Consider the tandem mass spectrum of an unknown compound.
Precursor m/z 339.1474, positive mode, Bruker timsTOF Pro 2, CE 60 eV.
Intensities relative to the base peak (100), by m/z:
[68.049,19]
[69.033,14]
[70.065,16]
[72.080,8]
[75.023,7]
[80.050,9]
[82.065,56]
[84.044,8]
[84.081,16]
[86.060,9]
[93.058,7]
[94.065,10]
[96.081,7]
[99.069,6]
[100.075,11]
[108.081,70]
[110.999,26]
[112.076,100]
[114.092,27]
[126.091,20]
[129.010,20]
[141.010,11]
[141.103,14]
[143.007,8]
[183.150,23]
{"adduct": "[M+H]+", "formula": "C17H23ClN2O3", "smiles": "CC(C)(Oc1ccc(Cl)cc1)C(=O)N1CC2OCCN(C)C2C1"}
